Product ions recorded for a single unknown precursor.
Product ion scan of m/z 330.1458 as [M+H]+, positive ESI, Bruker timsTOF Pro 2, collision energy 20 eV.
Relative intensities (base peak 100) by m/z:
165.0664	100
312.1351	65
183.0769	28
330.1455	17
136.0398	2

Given [M+H]+, one obtains M = 330.1458 - 1.0073 = 329.1385 Da.
Within 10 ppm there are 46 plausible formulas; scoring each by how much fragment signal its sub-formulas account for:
C14H20FN3O5 -0.5 ppm, 67%
C17H19N3O4 +2.9 ppm, 100%
C12H20ClN7O2 +5.5 ppm, 86%
The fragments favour C17H19N3O4 (+2.9 ppm; RDBE 10).
Assign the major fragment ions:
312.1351 C17H18N3O3+, loss of water (H2O)
165.0664 C8H9N2O2+, loss of C9H11NO2
Fragmentation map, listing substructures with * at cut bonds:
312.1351 *C(=O)CCc1ccc(NC(=O)c2c(C)c(C)nn(C)c2=O)cc1
165.0664 *C(=O)c1c(C)c(C)nn(C)c1=O
The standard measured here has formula C17H19N3O4 and structure Cc1nn(C)c(=O)c(C(=O)Nc2ccc(CCC(=O)O)cc2)c1C.
